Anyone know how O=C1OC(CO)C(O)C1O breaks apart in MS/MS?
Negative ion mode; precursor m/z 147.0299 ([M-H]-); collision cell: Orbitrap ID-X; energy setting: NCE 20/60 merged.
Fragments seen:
129.019 20 C5H5O4-
99.008 38 C4H3O3-
71.013 24 C3H3O2-
59.013 100 C2H3O2-
57.034 33 C3H5O-
44.998 43 CHO2-
